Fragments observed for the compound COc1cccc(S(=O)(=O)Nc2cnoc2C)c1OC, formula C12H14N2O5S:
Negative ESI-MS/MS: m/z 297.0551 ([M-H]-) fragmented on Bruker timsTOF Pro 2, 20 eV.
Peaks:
107.049; 7
137.062; 15
201.022; 100
